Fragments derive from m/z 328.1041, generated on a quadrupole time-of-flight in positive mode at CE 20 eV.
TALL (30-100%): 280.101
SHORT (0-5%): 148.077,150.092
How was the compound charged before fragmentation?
[M+H]+
Elemental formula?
C15H21NO3S2
Determine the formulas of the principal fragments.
280.101 C14H18NO3S+
Losses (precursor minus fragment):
CH4S (methanethiol) to 280.101
Q: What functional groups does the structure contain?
amide, sulfone, thioether, benzene ring
Structure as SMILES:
CSCc1cccc(NC(=O)CS(=O)(=O)C2CCCC2)c1
